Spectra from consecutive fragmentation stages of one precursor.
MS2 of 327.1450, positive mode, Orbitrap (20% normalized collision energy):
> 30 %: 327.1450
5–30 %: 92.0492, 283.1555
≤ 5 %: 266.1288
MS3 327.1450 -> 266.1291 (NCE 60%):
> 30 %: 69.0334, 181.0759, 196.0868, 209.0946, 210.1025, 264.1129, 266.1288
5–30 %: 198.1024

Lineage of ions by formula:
C17H19N4O3+ -(CH3NO2)-> C16H16N3O+
{"adduct": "[M+H]+", "formula": "C17H18N4O3", "smiles": "n1ccc(CNC(=O)OCc2cccnc2)cc1N1CCCC1=O"}
